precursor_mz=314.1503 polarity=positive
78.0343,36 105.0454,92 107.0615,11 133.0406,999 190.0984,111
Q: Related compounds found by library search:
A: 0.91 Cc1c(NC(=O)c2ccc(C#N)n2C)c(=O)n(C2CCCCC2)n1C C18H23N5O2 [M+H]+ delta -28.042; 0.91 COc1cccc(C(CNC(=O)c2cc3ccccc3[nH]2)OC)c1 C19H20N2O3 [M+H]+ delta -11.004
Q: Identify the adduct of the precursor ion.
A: [M+H]+
Q: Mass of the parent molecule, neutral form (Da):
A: 313.1426
Q: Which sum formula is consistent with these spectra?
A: C17H19N3O3
Q: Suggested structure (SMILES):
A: COc1ccccc1OCC(C)NC(=O)c1cc(C#N)cn1C
Q: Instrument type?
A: Bruker timsTOF Pro 2
Q: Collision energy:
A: 40 eV
Q: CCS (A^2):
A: 178.2
